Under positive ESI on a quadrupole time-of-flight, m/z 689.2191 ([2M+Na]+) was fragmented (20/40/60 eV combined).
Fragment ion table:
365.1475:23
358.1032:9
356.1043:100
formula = C16H19N3O3S
